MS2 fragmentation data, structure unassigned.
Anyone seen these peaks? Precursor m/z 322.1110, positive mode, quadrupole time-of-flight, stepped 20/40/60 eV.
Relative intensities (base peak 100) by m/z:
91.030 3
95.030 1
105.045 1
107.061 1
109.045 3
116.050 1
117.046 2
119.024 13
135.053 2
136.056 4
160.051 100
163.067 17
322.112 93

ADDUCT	[M+H]+
FRAGMENTS	163.067 C9H8FN2+; 160.051 C8H6N3O+
FORMULA	C17H12FN5O
SMILES	O=C(Nc1ccc2nccn2c1)c1ccn(-c2ccc(F)cc2)n1
